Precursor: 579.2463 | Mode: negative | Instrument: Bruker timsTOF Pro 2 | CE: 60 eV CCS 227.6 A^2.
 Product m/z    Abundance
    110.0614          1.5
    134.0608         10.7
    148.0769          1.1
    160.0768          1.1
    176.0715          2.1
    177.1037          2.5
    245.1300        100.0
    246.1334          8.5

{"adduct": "[2M-H]-", "formula": "C15H18N2O4", "smiles": "O=C(O)C1(C(=O)N2CCN(c3cccc(O)c3)CC2)CC1"}
